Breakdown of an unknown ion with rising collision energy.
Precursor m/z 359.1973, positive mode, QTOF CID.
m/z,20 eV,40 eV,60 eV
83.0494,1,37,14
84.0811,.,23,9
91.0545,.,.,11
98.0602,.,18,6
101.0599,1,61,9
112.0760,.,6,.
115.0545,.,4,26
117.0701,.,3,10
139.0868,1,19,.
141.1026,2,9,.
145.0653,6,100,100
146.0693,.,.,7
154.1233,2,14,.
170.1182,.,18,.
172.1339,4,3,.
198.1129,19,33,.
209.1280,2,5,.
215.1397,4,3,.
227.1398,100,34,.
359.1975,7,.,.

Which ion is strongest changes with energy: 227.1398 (C11H19N2O3+) at the low end, 145.0653 (C10H9O+) at the high end.
ADDUCT	[M+H]+
FRAGMENTS	227.1398 C11H19N2O3+; 198.1129 C10H16NO3+; 170.1182 C9H16NO2+; 154.1233 C9H16NO+; 145.0653 C10H9O+; 139.0868 C7H11N2O+; 117.0701 C9H9+; 115.0545 C9H7+
FORMULA	C20H26N2O4
SMILES	c1ccc2c(CNC(=O)N3CC(C)(C)OC4(CCOC4)C3)c(C)oc2c1
